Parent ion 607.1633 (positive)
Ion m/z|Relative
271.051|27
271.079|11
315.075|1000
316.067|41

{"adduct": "[2M+Na]+", "neutral_mass": "292.0859", "formula": "C14H13FN2O4", "precursor_ion": "C28H26F2N4NaO8+", "fragments": "315.075 C14H13FN2NaO4+", "rdbe": "9", "smiles": "Cc1cc(=O)c(C(=O)OCCO)nn1-c1ccccc1F", "name": "2-hydroxyethyl 1-(2-fluorophenyl)-6-methyl-4-oxo-1,4-dihydropyridazine-3-carboxylate", "instrument": "Bruker timsTOF Pro 2", "collision_energy": "60 eV", "ccs": "249.8"}
